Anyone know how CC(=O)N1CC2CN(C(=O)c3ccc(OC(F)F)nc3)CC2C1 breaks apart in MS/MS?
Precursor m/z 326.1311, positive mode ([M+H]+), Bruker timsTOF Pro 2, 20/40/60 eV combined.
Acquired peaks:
* 94.0291=12
* 122.0241=100
* 124.0200=4
* 137.1080=4
* 139.0871=6
* 172.0211=73
* 258.1243=19
* 284.1204=8
* 326.1318=50
CCS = 170.6
